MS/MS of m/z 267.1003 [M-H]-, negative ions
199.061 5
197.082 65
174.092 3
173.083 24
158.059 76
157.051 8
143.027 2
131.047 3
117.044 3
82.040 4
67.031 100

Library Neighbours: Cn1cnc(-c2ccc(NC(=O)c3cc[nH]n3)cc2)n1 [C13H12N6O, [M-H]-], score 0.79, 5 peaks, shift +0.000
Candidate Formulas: C15H15F3O (+0.3 ppm), C13H12N6O (+1.2 ppm), C9H20N2O5S (-6.4 ppm), C9H18ClFN4O2 (-9.9 ppm); 26 CHNOPSFCl formulas within 10 ppm
Formula: C13H12N6O
Smiles: Cn1cnc(-c2cccc(NC(=O)c3cc[nH]n3)c2)n1
Instrument: Bruker timsTOF Pro 2
Collision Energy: 40 eV
Ccs: 169.7
